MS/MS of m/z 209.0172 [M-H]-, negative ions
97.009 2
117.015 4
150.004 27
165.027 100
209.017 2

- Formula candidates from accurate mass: C11H8ClFO (-1.4 ppm), C9H4F2N2O2 (+1.9 ppm), C6H5F3N2O3 (-3.6 ppm); 6 CHNOPSFCl formulas within 5 ppm
- Elemental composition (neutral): C6H5F3N2O3
- Structural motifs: carboxylic acid, lactam, trifluoromethyl
- Structure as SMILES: O=C(O)CN1N=C(C(F)(F)F)CC1=O
- Exam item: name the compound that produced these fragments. 2-[5-oxo-3-(trifluoromethyl)-4,5-dihydro-1H-pyrazol-1-yl]acetic acid
- Instrument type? Orbitrap ID-X
- Collision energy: NCE 30%
